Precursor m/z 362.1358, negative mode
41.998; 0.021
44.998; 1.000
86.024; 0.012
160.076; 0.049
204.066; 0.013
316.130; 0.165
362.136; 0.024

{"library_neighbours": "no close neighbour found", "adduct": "[M+HCOO]-", "neutral_mass": "317.1376", "formula": "C16H19N3O4", "fragments": "316.130 C16H18N3O4-, 160.076 C10H10NO-", "rdbe": "9", "instrument": "Orbitrap ID-X", "collision_energy": "NCE 15/20/60 merged"}
